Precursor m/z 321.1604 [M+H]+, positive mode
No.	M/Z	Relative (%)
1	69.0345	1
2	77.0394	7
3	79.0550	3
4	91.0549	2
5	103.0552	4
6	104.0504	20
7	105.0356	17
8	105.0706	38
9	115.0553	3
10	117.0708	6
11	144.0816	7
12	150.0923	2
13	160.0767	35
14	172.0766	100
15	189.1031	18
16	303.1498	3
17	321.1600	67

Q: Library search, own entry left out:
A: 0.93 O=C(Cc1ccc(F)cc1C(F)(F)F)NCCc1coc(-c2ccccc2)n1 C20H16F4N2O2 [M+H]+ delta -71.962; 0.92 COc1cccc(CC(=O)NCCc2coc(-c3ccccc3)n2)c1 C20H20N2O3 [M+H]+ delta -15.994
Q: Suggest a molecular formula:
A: C20H20N2O2
Q: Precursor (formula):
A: C20H21N2O2+
Q: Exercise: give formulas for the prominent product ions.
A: 172.0766 C11H10NO+, 160.0767 C10H10NO+, 105.0706 C8H9+
Q: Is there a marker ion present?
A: 77.0394 = phenyl
Q: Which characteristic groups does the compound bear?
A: amide, benzene ring
Q: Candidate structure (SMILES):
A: Cc1ccccc1CC(=O)NCCc1coc(-c2ccccc2)n1
Q: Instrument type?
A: Bruker timsTOF Pro 2
Q: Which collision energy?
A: 20/40/60 eV combined
Q: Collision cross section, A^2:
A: 178.8
